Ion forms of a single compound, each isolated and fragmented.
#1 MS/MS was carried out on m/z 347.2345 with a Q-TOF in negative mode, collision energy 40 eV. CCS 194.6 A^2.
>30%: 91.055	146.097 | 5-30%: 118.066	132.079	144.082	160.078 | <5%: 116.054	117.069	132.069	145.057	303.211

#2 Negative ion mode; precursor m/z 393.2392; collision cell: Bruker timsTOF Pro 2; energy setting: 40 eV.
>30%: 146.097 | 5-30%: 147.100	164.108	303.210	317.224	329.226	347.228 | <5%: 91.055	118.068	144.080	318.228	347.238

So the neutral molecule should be 348.2418 from 347.2345 as [M-H]-, 348.2410 from 393.2392 as [M+HCOO]-.
- What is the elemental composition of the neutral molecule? C20H32N2O3
- MS2 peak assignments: from the [M-H]- precursor, 160.078 C10H10NO-; 146.097 C10H12N-; 144.082 C10H10N-; 118.066 C8H8N-; 91.055 C7H7-
- Can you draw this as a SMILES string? Cc1ccc(CN(CCO)C(=O)NCC2CCOC2C(C)(C)C)cc1
